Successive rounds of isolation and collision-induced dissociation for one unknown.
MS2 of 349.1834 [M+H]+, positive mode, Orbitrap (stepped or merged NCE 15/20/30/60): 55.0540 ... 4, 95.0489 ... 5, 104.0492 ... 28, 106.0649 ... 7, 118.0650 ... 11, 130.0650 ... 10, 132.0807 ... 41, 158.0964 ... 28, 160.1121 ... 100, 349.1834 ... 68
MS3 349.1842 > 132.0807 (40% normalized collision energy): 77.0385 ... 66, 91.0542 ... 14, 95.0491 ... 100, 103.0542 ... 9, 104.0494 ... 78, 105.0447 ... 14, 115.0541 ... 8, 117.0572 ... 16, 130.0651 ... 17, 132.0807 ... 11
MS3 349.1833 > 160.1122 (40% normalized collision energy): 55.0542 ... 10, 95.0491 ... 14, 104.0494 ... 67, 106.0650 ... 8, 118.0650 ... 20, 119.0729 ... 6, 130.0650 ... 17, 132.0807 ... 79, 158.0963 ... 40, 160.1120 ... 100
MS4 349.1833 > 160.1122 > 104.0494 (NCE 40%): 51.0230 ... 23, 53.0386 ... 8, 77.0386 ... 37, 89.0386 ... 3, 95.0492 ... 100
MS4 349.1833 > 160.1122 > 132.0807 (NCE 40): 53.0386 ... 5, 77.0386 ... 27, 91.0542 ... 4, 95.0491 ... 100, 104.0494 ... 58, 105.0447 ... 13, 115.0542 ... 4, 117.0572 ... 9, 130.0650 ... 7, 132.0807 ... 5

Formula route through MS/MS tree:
C18H23F2N4O+ -(C9H13F2N3O)-> C9H10N+
C18H23F2N4O+ -(C7H9F2N3O)-> C11H14N+ -(C4H8)-> C7H6N+
C18H23F2N4O+ -(C7H9F2N3O)-> C11H14N+ -(C2H4)-> C9H10N+
Empirical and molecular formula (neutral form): C18H22F2N4O. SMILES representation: CN(C(=O)c1ccnn1CC(F)F)C1CCCN(c2ccccc2)C1.
